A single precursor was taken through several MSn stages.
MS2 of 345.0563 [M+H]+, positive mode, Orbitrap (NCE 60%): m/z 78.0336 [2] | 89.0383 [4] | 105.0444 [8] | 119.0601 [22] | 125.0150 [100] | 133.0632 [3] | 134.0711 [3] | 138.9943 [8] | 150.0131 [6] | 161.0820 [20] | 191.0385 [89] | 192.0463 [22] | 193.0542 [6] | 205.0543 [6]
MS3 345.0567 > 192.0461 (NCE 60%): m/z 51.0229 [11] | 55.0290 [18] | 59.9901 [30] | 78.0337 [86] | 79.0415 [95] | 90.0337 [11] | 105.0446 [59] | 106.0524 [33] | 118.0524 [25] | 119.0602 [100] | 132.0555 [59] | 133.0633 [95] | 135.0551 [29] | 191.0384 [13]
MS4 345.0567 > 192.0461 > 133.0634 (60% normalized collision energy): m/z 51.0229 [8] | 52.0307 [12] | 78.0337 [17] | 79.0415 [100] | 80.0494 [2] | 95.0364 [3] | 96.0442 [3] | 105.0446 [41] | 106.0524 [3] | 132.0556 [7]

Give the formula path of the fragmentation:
C16H14ClN4OS+ -(C8H6ClO)-> C8H8N4S+ -(CHNS)-> C7H7N3+
Q: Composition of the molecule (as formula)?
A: C16H13ClN4OS
Q: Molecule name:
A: 1-(4-chlorophenyl)-2-{[4-methyl-5-(3-pyridinyl)-4H-1,2,4-triazol-3-yl]sulfanyl}ethanone
Q: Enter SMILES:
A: Cn1c(SCC(=O)c2ccc(Cl)cc2)nnc1-c1cccnc1
